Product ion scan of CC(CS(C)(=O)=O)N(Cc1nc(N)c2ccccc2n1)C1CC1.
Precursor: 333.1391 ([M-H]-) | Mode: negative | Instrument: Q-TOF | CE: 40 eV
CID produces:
- high (over 30%): 213.1150 [C12H13N4-]; 185.0829 [C10H9N4-]; 158.0726 [C9H8N3-]; 157.0647; 117.0471
- mid (5 to 30%): 239.1307 [C14H15N4-]; 144.0574 [C8H6N3-]; 93.0018 [C2H5O2S-]
